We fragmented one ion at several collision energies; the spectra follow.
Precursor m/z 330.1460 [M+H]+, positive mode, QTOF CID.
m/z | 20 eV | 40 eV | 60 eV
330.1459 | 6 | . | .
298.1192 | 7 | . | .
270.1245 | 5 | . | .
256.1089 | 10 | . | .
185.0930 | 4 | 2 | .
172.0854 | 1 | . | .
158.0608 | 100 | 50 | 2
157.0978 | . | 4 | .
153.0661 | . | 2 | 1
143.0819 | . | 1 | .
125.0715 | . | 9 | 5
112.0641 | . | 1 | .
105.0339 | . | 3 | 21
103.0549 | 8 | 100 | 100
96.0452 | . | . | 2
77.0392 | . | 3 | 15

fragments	158.0608 C10H8NO+, 77.0392 C6H5+
formula	C17H19N3O4
smiles	c1(CN2CCNC(=O)C2CC(=O)OC)ncc(-c2ccccc2)o1
